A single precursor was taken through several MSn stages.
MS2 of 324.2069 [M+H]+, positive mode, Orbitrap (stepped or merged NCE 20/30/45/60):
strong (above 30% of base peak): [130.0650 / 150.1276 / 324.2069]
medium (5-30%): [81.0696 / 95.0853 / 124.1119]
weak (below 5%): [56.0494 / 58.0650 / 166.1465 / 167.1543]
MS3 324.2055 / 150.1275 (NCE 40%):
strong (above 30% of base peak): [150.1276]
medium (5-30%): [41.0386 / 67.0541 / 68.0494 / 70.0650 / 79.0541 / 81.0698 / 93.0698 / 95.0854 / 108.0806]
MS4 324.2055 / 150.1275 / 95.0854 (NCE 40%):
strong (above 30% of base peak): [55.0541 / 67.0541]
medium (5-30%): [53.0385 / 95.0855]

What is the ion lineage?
C20H26N3O+, minus C10H10N2O gives C10H16N+, minus C3H5N gives C7H11+
Formula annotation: C20H25N3O. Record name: 2-(1H-indol-3-yl)-1-(3-{octahydrocyclopenta[c]pyrrol-2-yl}azetidin-1-yl)ethan-1-one. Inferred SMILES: N1(C2CN(C(=O)Cc3c[nH]c4ccccc34)C2)CC2CCCC2C1.
